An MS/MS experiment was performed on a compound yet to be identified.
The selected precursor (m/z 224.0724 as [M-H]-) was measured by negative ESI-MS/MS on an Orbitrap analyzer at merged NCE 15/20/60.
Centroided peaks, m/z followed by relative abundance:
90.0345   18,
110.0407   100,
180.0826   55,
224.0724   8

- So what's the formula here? C11H12FNO3
- Write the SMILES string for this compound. CC(C)C(=O)Nc1cccc(F)c1C(=O)O
